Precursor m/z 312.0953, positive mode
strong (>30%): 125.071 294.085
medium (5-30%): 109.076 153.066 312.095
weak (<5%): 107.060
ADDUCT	[M+H]+
FORMULA	C14H12F3N3O2
NEUTRAL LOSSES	H2O (water) to 294.085
RDBE	9
SMILES	Cc1cc(C)nc(C(=O)Nc2ccc(OC(F)(F)F)cc2)n1
NAME	4,6-Dimethyl-N-[4-(trifluoromethoxy)phenyl]pyrimidine-2-carboxamide
INSTRUMENT	Orbitrap ID-X
COLLISION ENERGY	NCE 30%
